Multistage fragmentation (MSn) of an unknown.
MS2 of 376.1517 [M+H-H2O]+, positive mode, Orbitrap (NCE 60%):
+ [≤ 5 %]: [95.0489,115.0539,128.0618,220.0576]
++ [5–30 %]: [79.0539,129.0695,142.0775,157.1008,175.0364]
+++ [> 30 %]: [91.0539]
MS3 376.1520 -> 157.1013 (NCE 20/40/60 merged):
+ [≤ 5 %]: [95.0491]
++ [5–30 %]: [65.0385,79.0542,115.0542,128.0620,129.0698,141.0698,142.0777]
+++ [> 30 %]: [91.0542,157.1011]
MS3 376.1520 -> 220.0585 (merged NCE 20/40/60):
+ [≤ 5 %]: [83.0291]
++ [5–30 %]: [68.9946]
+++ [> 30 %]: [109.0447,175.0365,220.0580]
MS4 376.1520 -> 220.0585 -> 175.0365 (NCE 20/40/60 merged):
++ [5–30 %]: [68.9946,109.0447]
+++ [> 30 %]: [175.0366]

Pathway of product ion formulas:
C21H21F3NO2+ -(C9H8F3NO2)-> C12H13+
C21H21F3NO2+ -(C12H12)-> C9H9F3NO2+ -(CH3NO)-> C8H6F3O+
1. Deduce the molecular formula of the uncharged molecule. C21H22F3NO3
2. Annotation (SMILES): O=C(Cc1ccc(OC(F)(F)F)cc1)NC1CCC(O)(c2ccccc2)CC1
